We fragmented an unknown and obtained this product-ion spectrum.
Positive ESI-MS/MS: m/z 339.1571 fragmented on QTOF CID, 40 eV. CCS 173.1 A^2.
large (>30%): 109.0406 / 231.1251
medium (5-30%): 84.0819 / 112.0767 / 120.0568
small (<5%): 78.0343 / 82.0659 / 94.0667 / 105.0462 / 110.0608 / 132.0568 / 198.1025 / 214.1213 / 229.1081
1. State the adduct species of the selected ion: [M+H]+
2. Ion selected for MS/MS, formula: C17H19N6O2+
3. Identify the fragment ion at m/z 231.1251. C12H15N4O+
4. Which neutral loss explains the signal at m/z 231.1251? C5H4N2O
5. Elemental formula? C17H18N6O2
6. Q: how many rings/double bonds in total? 12
7. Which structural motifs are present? amide; pyridine; piperidine; pyrazole
8. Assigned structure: n1oc(C2CCN(C(=O)c3cn[nH]c3C)CC2)nc1-c1ccccn1
